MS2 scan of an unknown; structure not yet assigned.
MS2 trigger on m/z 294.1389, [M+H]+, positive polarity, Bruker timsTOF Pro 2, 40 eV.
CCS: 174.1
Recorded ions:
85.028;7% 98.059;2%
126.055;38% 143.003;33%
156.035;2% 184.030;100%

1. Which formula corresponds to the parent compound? C13H19N5OS
2. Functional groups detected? phenol, thioether
3. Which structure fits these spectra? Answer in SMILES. Cc1nn2c(SCC3CCCCCC3)nnc2nc1O
